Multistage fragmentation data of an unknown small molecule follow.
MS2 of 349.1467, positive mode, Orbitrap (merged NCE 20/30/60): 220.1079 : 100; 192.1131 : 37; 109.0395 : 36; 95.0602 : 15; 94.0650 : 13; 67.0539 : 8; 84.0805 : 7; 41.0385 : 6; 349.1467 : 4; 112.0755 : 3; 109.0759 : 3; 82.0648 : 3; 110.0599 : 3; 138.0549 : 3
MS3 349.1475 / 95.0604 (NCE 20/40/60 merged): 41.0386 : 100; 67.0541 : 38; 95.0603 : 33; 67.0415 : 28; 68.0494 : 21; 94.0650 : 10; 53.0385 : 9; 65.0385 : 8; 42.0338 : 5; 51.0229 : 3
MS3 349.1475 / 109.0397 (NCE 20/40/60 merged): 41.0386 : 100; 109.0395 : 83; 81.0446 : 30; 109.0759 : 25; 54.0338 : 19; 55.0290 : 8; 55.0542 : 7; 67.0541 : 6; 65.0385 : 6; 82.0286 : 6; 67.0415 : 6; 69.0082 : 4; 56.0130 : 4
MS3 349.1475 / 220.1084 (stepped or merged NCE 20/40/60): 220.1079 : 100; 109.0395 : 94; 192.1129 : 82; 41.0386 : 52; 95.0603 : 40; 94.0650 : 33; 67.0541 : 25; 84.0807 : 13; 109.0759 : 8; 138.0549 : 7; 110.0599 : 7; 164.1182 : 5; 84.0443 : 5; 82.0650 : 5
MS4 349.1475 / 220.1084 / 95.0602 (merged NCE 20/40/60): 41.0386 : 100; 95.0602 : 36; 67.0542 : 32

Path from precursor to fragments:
C17H19F2N4O2+, minus C12H12F2N2O2 gives C5H7N2+
C17H19F2N4O2+, minus C12H14F2N2O gives C5H5N2O+
C17H19F2N4O2+, minus C6H5F2N gives C11H14N3O2+, minus C6H7NO2 gives C5H7N2+
What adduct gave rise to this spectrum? [M+H]+. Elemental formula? C17H18F2N4O2. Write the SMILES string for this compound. O=C(Nc1cc(F)ccc1F)N1CCCC(c2nc(C3CC3)no2)C1.
